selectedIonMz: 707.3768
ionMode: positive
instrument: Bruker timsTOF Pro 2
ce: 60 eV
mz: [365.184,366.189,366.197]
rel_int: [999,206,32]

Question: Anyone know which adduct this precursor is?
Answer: [2M+Na]+
Question: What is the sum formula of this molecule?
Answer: C20H26N2O3
Question: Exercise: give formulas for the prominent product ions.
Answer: 365.184 C20H26N2NaO3+
